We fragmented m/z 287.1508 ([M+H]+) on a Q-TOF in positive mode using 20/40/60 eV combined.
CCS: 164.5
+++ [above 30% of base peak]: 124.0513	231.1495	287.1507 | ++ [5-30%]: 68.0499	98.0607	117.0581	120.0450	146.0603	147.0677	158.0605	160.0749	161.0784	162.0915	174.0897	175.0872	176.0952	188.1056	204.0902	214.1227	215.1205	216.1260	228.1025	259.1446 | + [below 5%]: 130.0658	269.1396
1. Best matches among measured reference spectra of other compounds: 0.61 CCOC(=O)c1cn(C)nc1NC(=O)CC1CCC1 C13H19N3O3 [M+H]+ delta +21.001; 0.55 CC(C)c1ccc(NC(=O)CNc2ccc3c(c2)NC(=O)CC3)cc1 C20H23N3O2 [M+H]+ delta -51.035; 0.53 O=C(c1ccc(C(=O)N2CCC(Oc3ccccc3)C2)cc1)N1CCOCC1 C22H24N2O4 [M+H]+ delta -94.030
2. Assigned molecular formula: C15H18N4O2
3. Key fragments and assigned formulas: 162.0915 C10H12NO+; 160.0749 C10H10NO+; 158.0605 C10H8NO+; 146.0603 C9H8NO+; 124.0513 C5H6N3O+; 120.0450 C7H6NO+; 117.0581 C8H7N+; 68.0499 C4H6N+
4. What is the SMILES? Cc1c(C(=O)N2CC(C)(C)Oc3ccccc32)nnn1C
